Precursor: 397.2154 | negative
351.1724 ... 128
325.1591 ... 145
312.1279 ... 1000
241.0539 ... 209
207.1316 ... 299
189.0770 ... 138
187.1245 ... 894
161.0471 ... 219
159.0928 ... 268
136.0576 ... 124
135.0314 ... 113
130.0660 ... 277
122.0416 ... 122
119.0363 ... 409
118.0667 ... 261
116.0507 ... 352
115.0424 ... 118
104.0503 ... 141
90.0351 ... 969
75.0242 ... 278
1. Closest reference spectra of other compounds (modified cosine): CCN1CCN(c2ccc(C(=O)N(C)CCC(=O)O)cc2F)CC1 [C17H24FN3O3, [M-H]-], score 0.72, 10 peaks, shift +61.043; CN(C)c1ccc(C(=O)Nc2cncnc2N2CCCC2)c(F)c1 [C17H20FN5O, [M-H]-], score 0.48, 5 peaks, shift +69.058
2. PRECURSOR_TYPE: [M-H]-
3. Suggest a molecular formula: C21H27FN6O
4. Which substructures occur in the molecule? amide; tertiary amine; aniline nitrogen; benzene ring; piperazine; pyrrolidine; pyrimidine
5. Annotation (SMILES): CCN1CCN(c2ccc(C(=O)Nc3cncnc3N3CCCC3)cc2F)CC1
6. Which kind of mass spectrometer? Bruker timsTOF Pro 2
7. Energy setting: 60 eV
8. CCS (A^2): 209.3
